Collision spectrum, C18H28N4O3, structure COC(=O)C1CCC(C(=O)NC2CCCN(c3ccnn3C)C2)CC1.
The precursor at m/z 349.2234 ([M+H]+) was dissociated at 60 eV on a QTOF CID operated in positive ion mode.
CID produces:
|Ion m/z|rel_int|annotation|
|:-:|:-:|:-:|
|77.039|7|C6H5+|
|79.055|31|C6H7+|
|81.070|100|C6H9+|
|95.061|12|C5H7N2+|
|96.056|15|C4H6N3+|
|105.046|5|C6H5N2+|
|108.056|24|C5H6N3+|
|110.072|24|C5H8N3+|
|120.058|4|C6H6N3+|
|120.082|4|C8H10N+|
|122.072|8|C6H8N3+|
|123.079|6|C8H11O+|
|133.077|4|C8H9N2+|
|134.072|13|C7H8N3+|
|136.087|15|C7H10N3+|
|148.088|18|C8H10N3+|
|149.095|12||
|164.119|40|C9H14N3+|
|181.146|11|C9H17N4+|
Ion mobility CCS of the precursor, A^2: 178.6
